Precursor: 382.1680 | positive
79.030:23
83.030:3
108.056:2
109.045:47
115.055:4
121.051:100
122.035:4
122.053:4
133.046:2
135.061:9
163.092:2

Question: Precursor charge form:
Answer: [M+H]+
Question: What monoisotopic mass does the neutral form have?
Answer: 381.1601
Question: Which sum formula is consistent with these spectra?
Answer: C20H20FN5O2
Question: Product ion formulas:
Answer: 135.061 C9H8F+; 122.035 C5H4N3O+; 121.051 C5H5N4+; 115.055 C9H7+; 109.045 C7H6F+
Question: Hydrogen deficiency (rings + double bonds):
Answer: 13
Question: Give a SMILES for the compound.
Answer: O=C(CCc1nc(-c2ncccn2)no1)N1CCCC1Cc1ccc(F)cc1
Question: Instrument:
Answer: Bruker timsTOF Pro 2
Question: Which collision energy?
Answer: 60 eV
Question: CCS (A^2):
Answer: 188.4
